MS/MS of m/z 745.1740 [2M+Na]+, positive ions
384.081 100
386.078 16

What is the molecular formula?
C17H19N3O2S2
Assigned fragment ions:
384.081 C17H19N3NaO2S2+
Instrument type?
Bruker timsTOF Pro 2
Which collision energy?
60 eV
Collision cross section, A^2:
263.8
